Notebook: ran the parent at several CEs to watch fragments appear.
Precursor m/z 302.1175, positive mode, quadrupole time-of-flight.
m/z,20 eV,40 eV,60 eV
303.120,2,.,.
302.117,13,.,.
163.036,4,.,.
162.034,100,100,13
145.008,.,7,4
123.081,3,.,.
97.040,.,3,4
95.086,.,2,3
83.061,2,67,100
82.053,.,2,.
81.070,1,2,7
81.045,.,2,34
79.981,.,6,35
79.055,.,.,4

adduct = [M+H]+
fragments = 83.061 C4H7N2+; 81.045 C4H5N2+; 79.981 H2NO2S+
formula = C12H19N3O4S
smiles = Cn1nccc1S(=O)(=O)NC1(CC(=O)O)CCCCC1
